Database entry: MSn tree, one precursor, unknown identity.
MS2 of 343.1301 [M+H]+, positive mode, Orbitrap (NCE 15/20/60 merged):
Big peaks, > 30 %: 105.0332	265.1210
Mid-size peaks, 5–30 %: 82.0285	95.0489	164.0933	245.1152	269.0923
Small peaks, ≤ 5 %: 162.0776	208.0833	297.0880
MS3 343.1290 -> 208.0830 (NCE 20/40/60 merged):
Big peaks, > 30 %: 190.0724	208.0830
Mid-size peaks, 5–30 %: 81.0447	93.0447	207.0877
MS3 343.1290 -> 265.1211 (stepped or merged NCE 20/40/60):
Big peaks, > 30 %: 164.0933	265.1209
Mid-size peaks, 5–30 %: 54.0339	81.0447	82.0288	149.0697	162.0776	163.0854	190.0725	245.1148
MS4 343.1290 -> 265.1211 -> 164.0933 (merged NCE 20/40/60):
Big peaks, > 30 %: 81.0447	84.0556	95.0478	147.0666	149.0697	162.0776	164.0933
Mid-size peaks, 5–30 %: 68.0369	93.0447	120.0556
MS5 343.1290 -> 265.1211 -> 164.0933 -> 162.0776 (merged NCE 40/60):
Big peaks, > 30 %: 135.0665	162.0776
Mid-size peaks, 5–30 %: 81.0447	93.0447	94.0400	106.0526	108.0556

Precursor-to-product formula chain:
C18H19N2O5+ -(C8H7O2)-> C10H12N2O3+
1. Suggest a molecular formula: C18H18N2O5
2. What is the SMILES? CCOC(=O)C(Cc1ccc([N+](=O)[O-])cc1)NC(=O)c1ccccc1
